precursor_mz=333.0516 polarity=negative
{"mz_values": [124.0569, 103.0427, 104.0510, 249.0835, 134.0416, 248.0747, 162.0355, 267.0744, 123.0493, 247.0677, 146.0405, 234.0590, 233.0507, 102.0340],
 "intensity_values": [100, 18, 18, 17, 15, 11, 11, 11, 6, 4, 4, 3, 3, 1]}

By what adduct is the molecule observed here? [M-H]-. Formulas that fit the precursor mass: C16H12F2N2O2S (+0.4 ppm), C8H12Cl2N10O (+4.8 ppm), C16H15O6P (-5.2 ppm), C17H15ClO5 (-5.8 ppm), C16H15FN2OS2 (-6.3 ppm); 110 CHNOPSFCl formulas within 10 ppm. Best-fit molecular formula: C16H12F2N2O2S. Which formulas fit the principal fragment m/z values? 124.0569 C7H7FN-, 104.0510 C7H6N-, 103.0427 C7H5N-. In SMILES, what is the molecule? Cc1ccc(NS(=O)(=O)c2cnc3ccc(F)cc3c2)c(F)c1. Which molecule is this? 6-fluoro-N-(2-fluoro-4-methylphenyl)quinoline-3-sulfonamide. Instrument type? Bruker timsTOF Pro 2. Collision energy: 60 eV. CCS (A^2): 172.9.
